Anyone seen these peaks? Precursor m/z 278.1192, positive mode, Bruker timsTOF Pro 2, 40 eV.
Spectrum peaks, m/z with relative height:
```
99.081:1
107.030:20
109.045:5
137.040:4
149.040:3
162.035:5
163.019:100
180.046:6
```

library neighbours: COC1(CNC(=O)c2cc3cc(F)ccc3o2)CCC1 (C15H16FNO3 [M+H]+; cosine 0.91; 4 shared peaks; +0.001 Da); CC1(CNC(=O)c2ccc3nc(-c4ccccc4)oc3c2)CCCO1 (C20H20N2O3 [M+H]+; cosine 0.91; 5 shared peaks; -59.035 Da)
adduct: [M+H]+
neutral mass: 277.1114
candidate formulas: C7H18ClF2N5O2 (+0.8 ppm), C15H16FNO3 (+1.8 ppm), C12H17F2NO4 (-2.3 ppm), C13H13F2N5 (-7.1 ppm); 21 CHNOPSFCl formulas within 10 ppm
formula: C15H16FNO3
fragments: 180.046 C9H7FNO2+, 163.019 C9H4FO2+, 107.030 C7H4F+
groups: amide, methoxy, benzene ring, furan, aryl fluoride
smiles: COCC(NC(=O)c1cc2cc(F)ccc2o1)C1CC1
